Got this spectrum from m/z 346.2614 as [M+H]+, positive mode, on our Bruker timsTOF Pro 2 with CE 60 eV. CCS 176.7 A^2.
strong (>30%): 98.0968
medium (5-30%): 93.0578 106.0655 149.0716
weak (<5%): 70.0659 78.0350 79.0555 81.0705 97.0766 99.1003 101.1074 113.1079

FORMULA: C19H31N5O
GROUPS: tertiary amine; urea; pyridine; piperidine; piperazine
SMILES: CN1CCN(CC2CCN(C(=O)NCCc3cccnc3)CC2)CC1
NAME: 4-[(4-methylpiperazin-1-yl)methyl]-N-[2-(pyridin-3-yl)ethyl]piperidine-1-carboxamide
